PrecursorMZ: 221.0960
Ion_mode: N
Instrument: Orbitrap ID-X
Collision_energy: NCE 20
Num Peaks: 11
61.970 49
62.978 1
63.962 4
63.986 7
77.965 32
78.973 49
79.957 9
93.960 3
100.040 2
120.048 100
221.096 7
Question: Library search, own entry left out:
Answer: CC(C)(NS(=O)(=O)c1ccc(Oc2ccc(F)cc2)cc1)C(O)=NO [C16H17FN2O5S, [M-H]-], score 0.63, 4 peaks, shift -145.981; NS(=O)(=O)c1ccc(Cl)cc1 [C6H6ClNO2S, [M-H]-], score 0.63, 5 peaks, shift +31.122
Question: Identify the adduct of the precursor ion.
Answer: [M-H]-
Question: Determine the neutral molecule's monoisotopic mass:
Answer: 222.1038
Question: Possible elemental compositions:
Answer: C9H11FN6 (+1.6 ppm), C8H18N2O3S (-2.4 ppm), C10H19ClO3 (+4.5 ppm); 5 CHNOPSFCl formulas within 5 ppm
Question: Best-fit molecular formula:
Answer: C8H18N2O3S
Question: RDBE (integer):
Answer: 1
Question: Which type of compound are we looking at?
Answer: Organic acids and derivatives > Carboxylic acids and derivatives > Amino acids, peptides, and analogues
Question: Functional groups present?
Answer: carboxylic acid; primary amine
Question: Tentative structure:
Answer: O=C(O)C(N)CCS(=N)(=O)CCCC
Question: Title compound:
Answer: l-buthionine sulfoximine
